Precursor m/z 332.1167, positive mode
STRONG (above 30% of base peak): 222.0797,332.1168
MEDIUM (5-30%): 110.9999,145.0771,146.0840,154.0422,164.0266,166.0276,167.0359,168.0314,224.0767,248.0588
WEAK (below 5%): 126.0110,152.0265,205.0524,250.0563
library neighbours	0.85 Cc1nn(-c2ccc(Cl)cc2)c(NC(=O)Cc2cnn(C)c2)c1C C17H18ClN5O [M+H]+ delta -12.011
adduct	[M+H]+
candidate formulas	C17H18ClN3O2 (+2.0 ppm), C20H14FN3O (-8.1 ppm), C12H20F3NO4S (+8.8 ppm); 58 CHNOPSFCl formulas within 10 ppm
formula	C17H18ClN3O2
precursor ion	C17H19ClN3O2+
smiles	C#CCOCCC(=O)Nc1c(C)c(C)nn1-c1ccc(Cl)cc1
instrument	Bruker timsTOF Pro 2
collision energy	stepped 20/40/60 eV
ccs	176.8
